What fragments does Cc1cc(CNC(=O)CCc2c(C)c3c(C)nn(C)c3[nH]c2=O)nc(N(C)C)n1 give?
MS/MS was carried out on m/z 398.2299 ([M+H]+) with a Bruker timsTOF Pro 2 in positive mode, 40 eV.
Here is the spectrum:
SMALL PEAKS:
150.104 [C8H12N3+], 204.115 [C11H14N3O+]
MID-SIZE PEAKS:
167.130 [C8H15N4+], 232.109 [C12H14N3O2+]
BIG PEAKS:
190.099 [C10H12N3O+]
Ion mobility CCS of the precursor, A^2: 201.6
